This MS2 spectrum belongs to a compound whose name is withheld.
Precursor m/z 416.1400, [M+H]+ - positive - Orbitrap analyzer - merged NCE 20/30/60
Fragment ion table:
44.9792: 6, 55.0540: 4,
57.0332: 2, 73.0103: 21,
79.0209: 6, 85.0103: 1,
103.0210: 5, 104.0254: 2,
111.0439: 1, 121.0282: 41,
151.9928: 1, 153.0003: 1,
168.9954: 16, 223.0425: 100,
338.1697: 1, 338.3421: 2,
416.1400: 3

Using [M+H]+, the arithmetic 416.1400 - 1.0073 gives 415.1327 Da for M.
Of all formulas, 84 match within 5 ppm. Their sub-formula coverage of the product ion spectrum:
C15H28F2N3O2PS2 -0.3 ppm, 99%
C16H22FN5O5S +0.4 ppm, 99%
C17H26N3O5PS -0.9 ppm, 99%
C18H26ClN3O4S -1.3 ppm, 99%
C19H21N5O4S +3.1 ppm, 99%
Result: C19H21N5O4S (+3.1 ppm, RDBE 12). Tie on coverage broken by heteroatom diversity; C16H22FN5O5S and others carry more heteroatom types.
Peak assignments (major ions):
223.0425 C11H11O3S+, loss of C8H11N5O
168.9954 C7H5O3S+, loss of C12H17N5O
79.0209 C2H7OS+, loss of C17H15N5O3
73.0103 C3H5S+, loss of C16H17N5O4
44.9792 CHS+, loss of C18H21N5O4
Structural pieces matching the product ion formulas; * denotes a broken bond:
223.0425 *C(=O)c1ccc(S(=O)(=O)CC2CC2)cc1
168.9954 *C(=O)c1ccc(S(*)(=O)=O)cc1
ID: N#Cc1c(N2CCOCC2)n[nH]c1NC(=O)c1ccc(S(=O)(=O)CC2CC2)cc1  FORMULA: C19H21N5O4S
